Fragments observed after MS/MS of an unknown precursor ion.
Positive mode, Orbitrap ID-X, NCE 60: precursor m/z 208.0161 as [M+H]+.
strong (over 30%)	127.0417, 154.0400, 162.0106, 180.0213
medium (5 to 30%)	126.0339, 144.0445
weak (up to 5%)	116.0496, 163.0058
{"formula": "C10H6ClNO2", "smiles": "n1c(C(=O)O)c(Cl)cc2ccccc12", "name": "3-chloroquinoline-2-carboxylic acid"}
